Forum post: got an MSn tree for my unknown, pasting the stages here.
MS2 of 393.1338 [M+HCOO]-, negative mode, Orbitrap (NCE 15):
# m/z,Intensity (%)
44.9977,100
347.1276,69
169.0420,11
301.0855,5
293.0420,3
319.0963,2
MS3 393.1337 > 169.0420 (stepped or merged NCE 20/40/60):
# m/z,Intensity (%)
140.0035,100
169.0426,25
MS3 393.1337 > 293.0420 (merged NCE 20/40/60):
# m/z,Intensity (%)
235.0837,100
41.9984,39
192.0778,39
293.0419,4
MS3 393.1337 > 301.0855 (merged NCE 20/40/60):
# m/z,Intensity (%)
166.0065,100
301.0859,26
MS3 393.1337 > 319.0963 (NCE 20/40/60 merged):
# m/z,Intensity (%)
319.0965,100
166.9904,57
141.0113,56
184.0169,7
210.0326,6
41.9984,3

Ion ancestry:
C18H22ClN4O4- -(C9H12N4O3)-> C9H10ClO-
C18H22ClN4O4- -(C3H8O3)-> C15H14ClN4O-
C18H22ClN4O4- -(C3H6O2)-> C15H16ClN4O2-
{"formula": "C17H21ClN4O2", "smiles": "CCOc1c(Cl)cccc1CC(=O)NC1CCc2nnn(C)c2C1"}
